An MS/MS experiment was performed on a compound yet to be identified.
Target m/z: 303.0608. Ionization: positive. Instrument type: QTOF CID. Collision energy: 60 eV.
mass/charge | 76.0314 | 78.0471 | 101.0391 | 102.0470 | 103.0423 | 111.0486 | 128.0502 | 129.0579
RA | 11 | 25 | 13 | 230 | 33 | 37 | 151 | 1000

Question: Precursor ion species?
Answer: [M+H]+
Question: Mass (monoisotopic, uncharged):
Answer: 302.0525
Question: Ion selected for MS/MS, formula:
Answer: C15H12FN2O2S+
Question: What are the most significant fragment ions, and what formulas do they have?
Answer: 129.0579 C9H7N+
Question: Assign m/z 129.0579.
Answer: C9H7N+
Question: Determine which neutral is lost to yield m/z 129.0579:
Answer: C6H5FNO2S
Question: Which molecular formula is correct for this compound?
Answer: C15H11FN2O2S
Question: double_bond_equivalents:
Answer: 11
Question: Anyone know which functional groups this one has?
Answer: aniline nitrogen, sulfonamide, benzene ring, pyridine, aryl fluoride
Question: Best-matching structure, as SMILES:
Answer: O=S(=O)(Nc1cccc(F)c1)c1ccc2ncccc2c1
